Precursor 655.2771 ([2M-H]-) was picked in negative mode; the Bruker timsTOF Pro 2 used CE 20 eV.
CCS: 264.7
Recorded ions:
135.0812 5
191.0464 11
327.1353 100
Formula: C18H20N2O4
Precursor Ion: C36H39N4O8-
Fragments: 327.1353 C18H19N2O4-; 191.0464 C9H7N2O3-; 135.0812 C9H11O-
Groups: carboxylic acid; amide; benzene ring; pyridine
Smiles: c1(OCCNC(=O)c2ccc(C(=O)O)nc2)ccccc1C(C)C
